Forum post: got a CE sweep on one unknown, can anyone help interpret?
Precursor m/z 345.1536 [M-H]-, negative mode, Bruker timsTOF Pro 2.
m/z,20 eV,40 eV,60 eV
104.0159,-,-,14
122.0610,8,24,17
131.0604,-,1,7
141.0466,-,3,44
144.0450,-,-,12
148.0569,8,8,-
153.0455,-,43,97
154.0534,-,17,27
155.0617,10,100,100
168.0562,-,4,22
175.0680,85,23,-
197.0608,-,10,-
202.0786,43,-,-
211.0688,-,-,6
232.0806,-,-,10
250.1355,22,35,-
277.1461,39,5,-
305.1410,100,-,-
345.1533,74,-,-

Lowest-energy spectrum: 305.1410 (C18H17N4O-) on top. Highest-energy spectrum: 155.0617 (C10H7N2-) on top.
- Annotated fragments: 305.1410 C18H17N4O-; 277.1461 C17H17N4-; 202.0786 C11H9FN3-; 175.0680 C10H8FN2-; 168.0562 C10H6N3-; 155.0617 C10H7N2-; 154.0534 C10H6N2-; 153.0455 C10H5N2-
- Elemental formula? C18H20F2N4O
- Any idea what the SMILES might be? Cc1ccccc1-n1ncc(NC(=O)NC23CCCC2C3)c1C(F)F
